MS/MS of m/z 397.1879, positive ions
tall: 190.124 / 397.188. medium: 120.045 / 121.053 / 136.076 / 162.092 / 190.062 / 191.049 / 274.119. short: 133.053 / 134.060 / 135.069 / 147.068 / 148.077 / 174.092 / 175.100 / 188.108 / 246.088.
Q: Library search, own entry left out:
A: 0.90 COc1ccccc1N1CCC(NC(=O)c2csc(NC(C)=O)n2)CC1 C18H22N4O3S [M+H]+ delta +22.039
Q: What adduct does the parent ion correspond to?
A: [M+H]+
Q: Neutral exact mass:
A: 396.1798
Q: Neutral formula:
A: C21H24N4O4
Q: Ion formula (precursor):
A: C21H25N4O4+
Q: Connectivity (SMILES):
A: COc1ccccc1N1CCC(NC(=O)c2c(C)oc3ncn(C)c(=O)c23)CC1
Q: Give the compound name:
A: N-[1-(2-methoxyphenyl)piperidin-4-yl]-3,6-dimethyl-4-oxo-3H,4H-furo[2,3-d]pyrimidine-5-carboxamide
Q: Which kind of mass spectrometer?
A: Bruker timsTOF Pro 2
Q: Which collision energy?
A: stepped 20/40/60 eV
Q: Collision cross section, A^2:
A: 195.0
